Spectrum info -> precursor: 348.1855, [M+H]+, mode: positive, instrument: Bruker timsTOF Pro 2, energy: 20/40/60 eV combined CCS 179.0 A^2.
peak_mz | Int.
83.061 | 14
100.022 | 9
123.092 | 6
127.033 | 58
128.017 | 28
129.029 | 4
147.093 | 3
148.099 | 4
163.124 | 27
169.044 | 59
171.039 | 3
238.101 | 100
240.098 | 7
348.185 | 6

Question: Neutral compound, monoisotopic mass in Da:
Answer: 347.1780
Question: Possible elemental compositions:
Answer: C18H31Cl2NO (-0.1 ppm), C17H25N5OS (+0.7 ppm), C13H27F2NO7 (+7.7 ppm), C14H29N5OS2 (-9.0 ppm); 36 CHNOPSFCl formulas within 10 ppm
Question: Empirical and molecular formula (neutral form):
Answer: C17H25N5OS
Question: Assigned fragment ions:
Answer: 238.101 C11H16N3OS+; 169.044 C7H9N2OS+; 127.033 C5H7N2S+
Question: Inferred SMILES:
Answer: CC(=O)N(C)c1nc(CN2CCCC2c2c(C)nn(C)c2C)cs1
